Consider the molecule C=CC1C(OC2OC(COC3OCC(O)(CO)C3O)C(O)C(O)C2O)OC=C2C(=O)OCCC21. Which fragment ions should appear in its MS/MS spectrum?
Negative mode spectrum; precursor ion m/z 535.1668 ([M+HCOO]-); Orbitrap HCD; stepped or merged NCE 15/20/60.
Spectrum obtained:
strong (>30%): 59.0134 [C2H3O2-] 81.0342 [C5H5O-] 125.0240 [C6H5O3-] 489.1598 [C21H29O13-]
medium (5-30%): 53.0393 [C4H5-] 69.0341 [C4H5O-] 71.0134 [C3H3O2-] 73.0291 [C3H5O2-] 89.0240 [C3H5O3-] 99.0084 [C4H3O3-] 101.0239 [C4H5O3-] 149.0245 [C8H5O3-] 149.0453 [C5H9O5-] 151.0759 [C9H11O2-] 195.0657 [C10H11O4-] 293.0861 [C11H17O9-] 311.0964 [C11H19O10-]
